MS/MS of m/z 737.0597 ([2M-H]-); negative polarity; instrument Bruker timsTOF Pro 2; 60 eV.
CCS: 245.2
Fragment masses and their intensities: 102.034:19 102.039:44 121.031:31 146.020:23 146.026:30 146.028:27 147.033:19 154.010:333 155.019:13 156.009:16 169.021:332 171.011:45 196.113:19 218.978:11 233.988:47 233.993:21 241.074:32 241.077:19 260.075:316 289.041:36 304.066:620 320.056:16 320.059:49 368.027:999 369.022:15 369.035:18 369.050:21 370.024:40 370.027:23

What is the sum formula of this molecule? C15H15NO6S2
What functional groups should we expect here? carboxylic acid, sulfone, sulfonamide, benzene ring
Compound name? 4-[(4-methanesulfonylbenzenesulfonamido)methyl]benzoic acid
What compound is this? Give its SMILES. c1cc(C(=O)O)ccc1CNS(=O)(=O)c1ccc(S(C)(=O)=O)cc1
